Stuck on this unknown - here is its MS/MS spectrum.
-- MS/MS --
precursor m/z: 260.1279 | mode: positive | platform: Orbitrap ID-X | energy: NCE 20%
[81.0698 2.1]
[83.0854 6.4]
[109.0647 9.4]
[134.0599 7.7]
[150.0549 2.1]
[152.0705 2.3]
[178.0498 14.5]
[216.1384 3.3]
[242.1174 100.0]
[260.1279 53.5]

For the [M+H]+ case the neutral comes to 260.1279 - 1.0073 = 259.1206 Da.
5 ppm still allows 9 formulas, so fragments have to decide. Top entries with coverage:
C15H17NO3 -0.8 ppm, 100%
C6H19FN5O3P -1.3 ppm, 99%
C7H19ClFN5O2 -2.0 ppm, 69%
Top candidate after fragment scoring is C15H17NO3 at -0.8 ppm with RDBE 8.
What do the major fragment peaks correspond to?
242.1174 C15H16NO2+, loss of water (H2O)
178.0498 C9H8NO3+, loss of C6H10
134.0599 C8H8NO+, loss of C7H10O2
109.0647 C7H9O+, loss of C8H9NO2
83.0854 C6H11+, loss of C9H7NO3
In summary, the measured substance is O=C(Nc1ccc(C)c(C(=O)O)c1)C1C2CCCC21, of composition C15H17NO3.
